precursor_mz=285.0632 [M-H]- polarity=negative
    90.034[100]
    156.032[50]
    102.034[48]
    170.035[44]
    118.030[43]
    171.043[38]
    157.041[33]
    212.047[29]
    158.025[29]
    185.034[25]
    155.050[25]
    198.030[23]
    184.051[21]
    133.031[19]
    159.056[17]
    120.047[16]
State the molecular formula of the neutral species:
C13H10N4O4
In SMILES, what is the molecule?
c1(C=Cc2ccco2)nc2c(=O)[nH]c(=O)n(C)c2nc1O
Instrument:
Bruker timsTOF Pro 2
CE:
60 eV
Collision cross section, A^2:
161.1
